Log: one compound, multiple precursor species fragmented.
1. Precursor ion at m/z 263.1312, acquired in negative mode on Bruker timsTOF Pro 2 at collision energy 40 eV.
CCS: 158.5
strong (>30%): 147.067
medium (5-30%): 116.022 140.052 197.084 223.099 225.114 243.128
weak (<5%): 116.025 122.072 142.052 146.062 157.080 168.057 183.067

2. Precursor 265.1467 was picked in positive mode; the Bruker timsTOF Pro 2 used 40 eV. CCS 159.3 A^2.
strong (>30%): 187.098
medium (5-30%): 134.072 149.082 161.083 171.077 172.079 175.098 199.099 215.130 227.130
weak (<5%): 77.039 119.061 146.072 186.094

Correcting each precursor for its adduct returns 264.1385 from 263.1312 as [M-H]-, 264.1394 from 265.1467 as [M+H]+.
1. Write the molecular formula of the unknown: C13H17FN4O
2. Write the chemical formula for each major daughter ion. from the [M+H]+ precursor, 227.130 C13H15N4+; 215.130 C12H15N4+; 187.098 C10H11N4+; 175.098 C9H11N4+; 149.082 C7H9N4+
3. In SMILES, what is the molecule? Cc1nnc(N2CCCC(F)(CO)C2)c(C#N)c1C
